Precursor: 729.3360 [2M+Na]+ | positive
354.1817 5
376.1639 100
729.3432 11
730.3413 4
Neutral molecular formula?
C20H23N3O3
Annotate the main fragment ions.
376.1639 C20H23N3NaO3+
IHD?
11
Which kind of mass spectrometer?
Bruker timsTOF Pro 2
Which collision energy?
20 eV
CCS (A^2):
283.4
